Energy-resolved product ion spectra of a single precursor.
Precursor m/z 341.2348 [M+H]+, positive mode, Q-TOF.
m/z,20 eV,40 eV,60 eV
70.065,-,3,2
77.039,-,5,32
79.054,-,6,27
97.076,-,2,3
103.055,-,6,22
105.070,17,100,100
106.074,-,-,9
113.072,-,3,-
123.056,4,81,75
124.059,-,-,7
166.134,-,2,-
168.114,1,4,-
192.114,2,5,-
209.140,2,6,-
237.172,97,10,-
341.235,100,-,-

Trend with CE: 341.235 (C20H29N4O+) dominant early, 105.070 (C8H9+) dominant late.
Base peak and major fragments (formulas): 237.172 C12H21N4O+; 123.056 C6H7N2O+; 105.070 C8H9+; 103.055 C8H7+; 79.054 C6H7+; 77.039 C6H5+. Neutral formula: C20H28N4O. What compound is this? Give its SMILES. CCN(C(=O)c1cc(C)nn1C)C1CCN(C(C)c2ccccc2)C1. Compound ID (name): N-ethyl-1,3-dimethyl-N-[1-(1-phenylethyl)pyrrolidin-3-yl]-1H-pyrazole-5-carboxamide.
